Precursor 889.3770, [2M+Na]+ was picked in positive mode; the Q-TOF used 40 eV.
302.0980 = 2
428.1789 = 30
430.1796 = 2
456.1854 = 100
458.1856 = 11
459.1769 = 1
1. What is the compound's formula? C21H28FN5O2S
